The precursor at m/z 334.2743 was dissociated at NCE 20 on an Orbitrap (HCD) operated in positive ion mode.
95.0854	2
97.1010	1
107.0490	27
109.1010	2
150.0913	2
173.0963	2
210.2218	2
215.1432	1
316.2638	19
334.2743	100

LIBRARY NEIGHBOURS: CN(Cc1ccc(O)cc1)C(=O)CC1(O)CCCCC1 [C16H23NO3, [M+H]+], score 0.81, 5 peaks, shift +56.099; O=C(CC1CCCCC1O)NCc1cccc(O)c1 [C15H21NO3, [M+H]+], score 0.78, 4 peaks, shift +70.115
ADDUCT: [M+H]+
CANDIDATE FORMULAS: C21H35NO2 (+0.7 ppm), C14H35N7S (-1.3 ppm), C18H36FNO3 (-2.7 ppm), C16H36ClN5 (+3.3 ppm)
FORMULA: C21H35NO2
FRAGMENTS: 316.2638 C21H34NO+; 107.0490 C7H7O+
NP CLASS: Alkaloids / Peptide alkaloids
GROUPS: phenol, alcohol, secondary amine, benzene ring
SMILES: CCC(C)CC(C)C=CCCC(O)C(Cc1ccc(O)cc1)NC
NAME: 4-[(E)-3-Hydroxy-8,10-dimethyl-2-(methylamino)dodec-6-enyl]phenol
MAIN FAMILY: Microascaceae
